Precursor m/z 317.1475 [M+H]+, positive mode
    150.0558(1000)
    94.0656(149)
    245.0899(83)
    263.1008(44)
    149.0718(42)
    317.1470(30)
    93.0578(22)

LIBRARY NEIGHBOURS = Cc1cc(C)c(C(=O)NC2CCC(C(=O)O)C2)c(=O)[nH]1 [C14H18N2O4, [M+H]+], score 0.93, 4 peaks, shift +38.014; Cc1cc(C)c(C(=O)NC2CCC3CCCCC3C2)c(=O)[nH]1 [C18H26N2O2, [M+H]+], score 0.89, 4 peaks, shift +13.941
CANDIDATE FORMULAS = C15H19F3N2O2 (+1.1 ppm), C10H20ClF3N6 (+3.8 ppm), C10H22F2N4O3S (+6.8 ppm), C9H22ClFN6O3 (-7.5 ppm), C12H23F3N2O2S (-9.5 ppm); 42 CHNOPSFCl formulas within 10 ppm
FORMULA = C15H19F3N2O2
SMILES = FC(F)(F)CCN(CC1CC1)C(=O)c1c(C)cc(C)[nH]c1=O
INSTRUMENT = Bruker timsTOF Pro 2
COLLISION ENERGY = 20/40/60 eV combined
CCS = 165.1
